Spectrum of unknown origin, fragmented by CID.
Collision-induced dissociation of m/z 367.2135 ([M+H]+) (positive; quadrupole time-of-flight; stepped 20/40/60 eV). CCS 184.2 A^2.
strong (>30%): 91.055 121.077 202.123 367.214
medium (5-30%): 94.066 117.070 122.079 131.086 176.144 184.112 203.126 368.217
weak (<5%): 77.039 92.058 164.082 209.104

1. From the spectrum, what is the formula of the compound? C21H26N4O2
2. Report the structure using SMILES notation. c12cn[nH]c1CC(NC(=O)C(=O)N1CCC(C)C(c3ccccc3)C1)CC2
